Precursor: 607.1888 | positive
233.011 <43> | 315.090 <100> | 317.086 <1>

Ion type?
[2M+Na]+
Elemental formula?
C13H16N4O2S
Formula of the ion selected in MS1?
C26H32N8NaO4S2+
Instrument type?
Bruker timsTOF Pro 2
Collision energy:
20/40/60 eV combined
CCS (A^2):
235.7
